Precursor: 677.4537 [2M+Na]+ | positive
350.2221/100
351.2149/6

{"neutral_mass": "327.2311", "formula": "C20H29N3O", "instrument": "Bruker timsTOF Pro 2", "collision_energy": "40 eV"}
